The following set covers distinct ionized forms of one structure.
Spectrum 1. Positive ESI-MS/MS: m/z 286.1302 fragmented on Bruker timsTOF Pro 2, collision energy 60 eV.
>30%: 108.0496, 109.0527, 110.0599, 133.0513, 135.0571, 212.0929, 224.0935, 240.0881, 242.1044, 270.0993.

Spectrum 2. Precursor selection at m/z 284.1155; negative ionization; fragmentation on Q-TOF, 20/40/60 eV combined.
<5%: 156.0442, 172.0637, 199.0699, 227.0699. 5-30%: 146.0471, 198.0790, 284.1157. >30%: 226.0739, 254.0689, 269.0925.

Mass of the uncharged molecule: 285.1229 from 286.1302 as [M+H]+, 285.1228 from 284.1155 as [M-H]-.
Q: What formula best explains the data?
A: C14H15N5O2
Q: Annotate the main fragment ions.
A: from the [M-H]- precursor, 269.0925 C13H11N5O2-, 254.0689 C12H8N5O2-, 226.0739 C11H8N5O-, 146.0471 C6H4N5-
Q: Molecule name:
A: N-(3,4-dimethoxyphenyl)-1-methyl-1H-pyrazolo[3,4-d]pyrimidin-4-amine
Q: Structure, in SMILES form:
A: COc1ccc(Nc2ncnc3c2cnn3C)cc1OC
